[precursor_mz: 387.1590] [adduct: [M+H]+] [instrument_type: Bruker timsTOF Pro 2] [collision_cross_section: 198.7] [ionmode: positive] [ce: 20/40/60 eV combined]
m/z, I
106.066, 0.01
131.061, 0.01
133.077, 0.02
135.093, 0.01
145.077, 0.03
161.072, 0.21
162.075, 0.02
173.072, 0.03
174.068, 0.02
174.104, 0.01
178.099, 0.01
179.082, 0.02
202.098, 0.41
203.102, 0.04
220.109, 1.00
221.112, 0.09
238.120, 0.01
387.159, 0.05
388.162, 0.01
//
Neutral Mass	386.1510
Precursor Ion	C20H24ClN4O2+
Fragments	202.098 C11H12N3O+; 161.072 C9H9N2O+
Formula	C20H23ClN4O2
Rdbe	11
Groups	amide; benzene ring; pyrazole; aryl chloride
Smiles	C(NC(C)=O)C1CCn2ncc(C(=O)NC3CC3c3ccc(Cl)cc3)c2C1
